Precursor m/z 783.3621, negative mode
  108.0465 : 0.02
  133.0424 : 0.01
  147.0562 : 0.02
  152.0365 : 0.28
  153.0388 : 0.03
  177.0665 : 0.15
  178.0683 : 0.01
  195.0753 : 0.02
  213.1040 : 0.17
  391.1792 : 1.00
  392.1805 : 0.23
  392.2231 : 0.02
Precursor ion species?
[2M-H]-
MolecularFormula:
C22H24N4O3
Write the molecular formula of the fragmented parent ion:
C44H47N8O6-
Note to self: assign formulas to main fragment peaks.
391.1792 C22H23N4O3-; 213.1040 C13H13N2O-; 177.0665 C9H9N2O2-
Enter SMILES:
Cc1cc(=O)c(C(=O)N2CCOCC2c2c(C)nn(-c3ccccc3)c2C)c[nH]1
Instrument:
Bruker timsTOF Pro 2
CE:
60 eV
CCS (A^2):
266.9
